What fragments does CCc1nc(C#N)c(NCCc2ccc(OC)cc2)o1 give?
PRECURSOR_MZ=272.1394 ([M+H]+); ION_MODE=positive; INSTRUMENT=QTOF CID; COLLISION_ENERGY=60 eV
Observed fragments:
77.039 100.0 = C6H5+
103.055 55.8 = C8H7+
91.055 49.8 = C7H7+
79.055 49.7 = C6H7+
105.070 27.0 = C8H9+
120.057 14.8 = C6H6N3+
119.049 6.9 = C8H7O+
102.047 6.6 = C8H6+
135.081 4.5 = C9H11O+
146.060 3.8
94.041 3.6 = C4H4N3+
118.065 3.3 = C8H8N+
115.054 3.1 = C9H7+
108.057 3.0 = C5H6N3+
147.068 2.8
155.060 2.6
Ion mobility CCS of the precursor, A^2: 162.3
